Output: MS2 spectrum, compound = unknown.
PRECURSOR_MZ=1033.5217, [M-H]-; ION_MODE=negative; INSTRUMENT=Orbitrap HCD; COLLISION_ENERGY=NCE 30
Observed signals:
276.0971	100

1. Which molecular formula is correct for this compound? C47H74N10O16
2. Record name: Bacillomycin Lc 2
3. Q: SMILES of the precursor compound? CC(C)CCCCCCCCCC1CC(=O)NC(CC(N)=O)C(=O)NC(Cc2ccc(O)cc2)C(=O)NC(CC(N)=O)C(=O)NC(CO)C(=O)NC(CCC(=O)O)C(=O)NC(CO)C(=O)NC(C(C)O)C(=O)N1
4. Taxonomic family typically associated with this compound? Bacillaceae
